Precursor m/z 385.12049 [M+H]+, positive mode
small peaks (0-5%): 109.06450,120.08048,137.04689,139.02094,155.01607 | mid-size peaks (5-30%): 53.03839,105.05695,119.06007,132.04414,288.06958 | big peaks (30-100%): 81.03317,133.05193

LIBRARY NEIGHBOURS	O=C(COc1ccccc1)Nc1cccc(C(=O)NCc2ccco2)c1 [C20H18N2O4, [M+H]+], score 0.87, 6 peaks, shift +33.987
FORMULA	C20H20N2O4S
SMILES	Cc1ccc(S(=O)(=O)N(C)c2ccc(C(=O)NCc3ccco3)cc2)cc1
INSTRUMENT	Orbitrap ID-X
COLLISION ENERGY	NCE 60
